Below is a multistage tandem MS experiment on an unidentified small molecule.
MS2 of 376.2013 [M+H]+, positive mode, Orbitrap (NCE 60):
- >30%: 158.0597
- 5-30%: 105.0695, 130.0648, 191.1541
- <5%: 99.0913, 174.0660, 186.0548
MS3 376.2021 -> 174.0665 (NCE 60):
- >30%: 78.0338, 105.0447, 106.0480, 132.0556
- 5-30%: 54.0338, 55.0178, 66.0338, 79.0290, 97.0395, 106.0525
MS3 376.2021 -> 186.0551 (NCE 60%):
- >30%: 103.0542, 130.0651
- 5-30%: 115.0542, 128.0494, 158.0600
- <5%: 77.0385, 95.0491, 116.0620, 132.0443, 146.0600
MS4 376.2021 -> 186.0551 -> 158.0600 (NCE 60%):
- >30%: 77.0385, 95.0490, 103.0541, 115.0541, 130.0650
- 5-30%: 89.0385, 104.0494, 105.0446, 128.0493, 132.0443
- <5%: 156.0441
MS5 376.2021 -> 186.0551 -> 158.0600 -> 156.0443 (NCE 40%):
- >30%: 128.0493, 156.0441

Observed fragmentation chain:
C23H26N3O2+ -(C12H18N2)-> C11H8NO2+ -(CO)-> C10H8NO+ -(H2)-> C10H6NO+
Composition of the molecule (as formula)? C23H25N3O2
Inferred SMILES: O=C(Cc1cc2ccccc2[nH]c1=O)N1CCN(CCc2ccccc2)CC1
